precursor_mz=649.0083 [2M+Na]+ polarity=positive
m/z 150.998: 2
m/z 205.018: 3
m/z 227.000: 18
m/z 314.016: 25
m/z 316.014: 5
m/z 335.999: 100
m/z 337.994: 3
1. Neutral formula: C13H7N5OS2
2. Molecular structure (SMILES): c1csc(-c2nnc(Sc3ccc4nccnc4n3)o2)c1
3. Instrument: Bruker timsTOF Pro 2
4. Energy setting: 40 eV
5. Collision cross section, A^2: 230.3
